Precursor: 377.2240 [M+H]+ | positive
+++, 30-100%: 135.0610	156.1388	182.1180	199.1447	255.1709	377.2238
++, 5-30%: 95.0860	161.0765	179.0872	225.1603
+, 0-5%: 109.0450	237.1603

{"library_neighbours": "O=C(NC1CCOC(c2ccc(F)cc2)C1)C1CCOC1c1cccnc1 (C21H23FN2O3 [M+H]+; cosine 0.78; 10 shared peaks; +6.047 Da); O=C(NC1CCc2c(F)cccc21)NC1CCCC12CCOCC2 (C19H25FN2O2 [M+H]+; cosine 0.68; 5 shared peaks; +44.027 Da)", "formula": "C21H29FN2O3", "precursor_ion": "C21H30FN2O3+", "fragments": "255.1709 C13H23N2O3+, 199.1447 C10H19N2O2+, 182.1180 C10H16NO2+, 156.1388 C9H18NO+, 135.0610 C9H8F+", "smiles": "O=C(NC1CCOC(c2ccc(F)cc2)C1)N1CCOCC2(CCCC2)C1", "name": "N-[2-(4-fluorophenyl)oxan-4-yl]-7-oxa-10-azaspiro[4.6]undecane-10-carboxamide", "instrument": "Bruker timsTOF Pro 2", "collision_energy": "20 eV", "ccs": "192.3"}
